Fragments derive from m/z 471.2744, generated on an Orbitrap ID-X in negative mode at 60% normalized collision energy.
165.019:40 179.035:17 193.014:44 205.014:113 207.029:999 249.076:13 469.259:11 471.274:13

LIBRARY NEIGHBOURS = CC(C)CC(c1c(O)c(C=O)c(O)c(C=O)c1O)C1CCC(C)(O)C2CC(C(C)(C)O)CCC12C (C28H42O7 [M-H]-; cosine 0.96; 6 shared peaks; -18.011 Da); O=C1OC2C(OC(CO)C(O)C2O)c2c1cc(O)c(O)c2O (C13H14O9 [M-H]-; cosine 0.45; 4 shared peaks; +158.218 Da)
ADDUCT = [M-H]-
NEUTRAL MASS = 472.2825
CANDIDATE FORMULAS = C15H41N10O3PS (-1.0 ppm), C22H33FN10O (-1.3 ppm), C28H40O6 (-1.7 ppm), C15H38FN10O4P (+3.7 ppm); 56 CHNOPSFCl formulas within 5 ppm
FORMULA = C28H40O6
FRAGMENTS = 207.029 C10H7O5-; 205.014 C10H5O5-; 193.014 C9H5O5-; 165.019 C8H5O4-
RDBE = 9
CLASS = Sesquiterpenoids
GROUPS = aldehyde; phenol; alcohol; benzene ring
SMILES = C(=O)c1c(O)c(C=O)c(O)c(C(CC(C)C)C2(C)CCC3C2C2C(CCC3(C)O)C2(C)C)c1O
